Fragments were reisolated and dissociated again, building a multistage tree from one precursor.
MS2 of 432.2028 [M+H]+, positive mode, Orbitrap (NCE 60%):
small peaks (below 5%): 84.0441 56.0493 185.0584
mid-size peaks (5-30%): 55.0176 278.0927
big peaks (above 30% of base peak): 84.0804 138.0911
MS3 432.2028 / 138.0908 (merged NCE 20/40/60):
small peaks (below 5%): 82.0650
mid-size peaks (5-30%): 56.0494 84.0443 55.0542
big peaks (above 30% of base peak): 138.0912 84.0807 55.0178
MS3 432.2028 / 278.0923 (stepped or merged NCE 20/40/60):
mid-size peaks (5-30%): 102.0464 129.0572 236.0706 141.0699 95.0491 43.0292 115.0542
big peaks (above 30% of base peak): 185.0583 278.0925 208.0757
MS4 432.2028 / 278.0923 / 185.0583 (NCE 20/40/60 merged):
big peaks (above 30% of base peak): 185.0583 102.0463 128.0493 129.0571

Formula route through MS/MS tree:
C24H26N5O3+, minus C16H14N4O2 gives C8H12NO+
C24H26N5O3+, minus C8H14N2O gives C16H12N3O2+, minus C6H5O gives C10H7N3O+
- Suggest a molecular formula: C24H25N5O3
- Common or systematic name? Btk inhibitor 2
- Connectivity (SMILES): C=CC(=O)N1CCCC(n2nc(-c3ccc(Oc4ccccc4)cc3)c(C(N)=O)c2N)C1
